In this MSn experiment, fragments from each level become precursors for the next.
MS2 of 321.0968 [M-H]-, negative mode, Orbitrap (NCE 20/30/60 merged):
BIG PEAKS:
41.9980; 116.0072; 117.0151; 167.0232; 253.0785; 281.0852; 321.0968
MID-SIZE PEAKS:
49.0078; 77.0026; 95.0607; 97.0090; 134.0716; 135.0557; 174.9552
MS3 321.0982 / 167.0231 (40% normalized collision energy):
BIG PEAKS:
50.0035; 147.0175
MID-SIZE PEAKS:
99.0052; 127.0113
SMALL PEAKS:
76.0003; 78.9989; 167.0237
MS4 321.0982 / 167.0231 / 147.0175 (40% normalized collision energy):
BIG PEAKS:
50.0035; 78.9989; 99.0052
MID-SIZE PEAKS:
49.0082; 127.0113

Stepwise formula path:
C12H13F4N4O2-, minus C7H10N2O2 gives C5H3F4N2-, minus FH gives C5H2F3N2-
Write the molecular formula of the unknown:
C12H14F4N4O2
Name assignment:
3,5-bis(difluoromethyl)-1-[(3,5-dimethyl-1H-pyrazol-1-yl)acetyl]-4,5-dihydro-1H-pyrazol-5-ol
Report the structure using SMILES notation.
Cc1cc(C)n(CC(=O)N2N=C(C(F)F)CC2(O)C(F)F)n1
